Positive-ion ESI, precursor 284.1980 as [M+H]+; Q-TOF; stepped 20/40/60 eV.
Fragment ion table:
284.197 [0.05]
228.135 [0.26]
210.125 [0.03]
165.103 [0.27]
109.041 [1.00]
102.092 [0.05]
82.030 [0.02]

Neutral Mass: 283.1896
Formula: C14H25N3O3
Groups: amide; alcohol; pyrazole
Smiles: CCC(CO)(CO)NC(=O)c1cnn(C(C)(C)C)c1C
